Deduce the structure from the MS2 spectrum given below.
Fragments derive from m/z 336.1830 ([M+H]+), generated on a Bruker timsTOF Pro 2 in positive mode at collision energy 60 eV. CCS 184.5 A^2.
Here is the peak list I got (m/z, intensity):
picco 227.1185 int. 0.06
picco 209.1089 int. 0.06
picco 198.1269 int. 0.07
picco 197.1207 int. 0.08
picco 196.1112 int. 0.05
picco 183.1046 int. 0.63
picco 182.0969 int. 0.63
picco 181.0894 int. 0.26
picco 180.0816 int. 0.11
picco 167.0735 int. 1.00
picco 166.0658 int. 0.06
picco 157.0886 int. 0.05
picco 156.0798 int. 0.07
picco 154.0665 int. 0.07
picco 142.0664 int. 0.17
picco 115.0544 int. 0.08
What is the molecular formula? C19H21N5O
Does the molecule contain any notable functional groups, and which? amide; benzene ring; pyridine
Q: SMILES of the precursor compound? Cc1ccc2nc(C3CC3)cc(C(=O)NC(C)Cn3cncn3)c2c1
